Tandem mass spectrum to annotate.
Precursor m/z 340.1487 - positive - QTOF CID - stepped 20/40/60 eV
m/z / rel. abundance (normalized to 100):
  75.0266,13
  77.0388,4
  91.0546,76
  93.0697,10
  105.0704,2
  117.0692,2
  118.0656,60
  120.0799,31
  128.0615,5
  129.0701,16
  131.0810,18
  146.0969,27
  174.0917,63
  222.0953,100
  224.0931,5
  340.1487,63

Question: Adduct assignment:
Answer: [M+H]+
Question: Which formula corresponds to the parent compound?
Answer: C19H21N3OS
Question: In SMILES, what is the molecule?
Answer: c1cccc2c1ncn2Cc1ccc(CNC(=O)C(C)SC)cc1
